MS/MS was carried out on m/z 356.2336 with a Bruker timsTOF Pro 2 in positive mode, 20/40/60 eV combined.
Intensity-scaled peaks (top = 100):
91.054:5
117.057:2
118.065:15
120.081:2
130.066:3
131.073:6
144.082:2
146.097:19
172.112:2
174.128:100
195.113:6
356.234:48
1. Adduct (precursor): [M+H]+
2. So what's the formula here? C21H29N3O2
3. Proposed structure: CN(Cc1ccccc1N1CCCCC1)C(=O)C1CC(=O)N(C2CC2)C1
4. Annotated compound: 1-cyclopropyl-N-methyl-5-oxo-N-{[2-(piperidin-1-yl)phenyl]methyl}pyrrolidine-3-carboxamide
